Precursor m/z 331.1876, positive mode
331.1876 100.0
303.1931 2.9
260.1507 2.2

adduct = [M+H]+
formula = C16H22N6O2
rdbe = 9
smiles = CN1CCN(c2cc(N3CCC4(CNC(=O)C4)C3)ncn2)CC1=O
instrument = Orbitrap ID-X
collision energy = 20% (normalized)
